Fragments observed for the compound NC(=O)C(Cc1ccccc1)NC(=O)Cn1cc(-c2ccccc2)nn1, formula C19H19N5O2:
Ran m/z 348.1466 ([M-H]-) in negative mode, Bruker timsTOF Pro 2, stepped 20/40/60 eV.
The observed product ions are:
116.0507	8
117.0460	8
144.0570	21
173.0721	100
189.0672	12
201.0784	14
218.0939	9
348.1468	69
CCS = 186.9
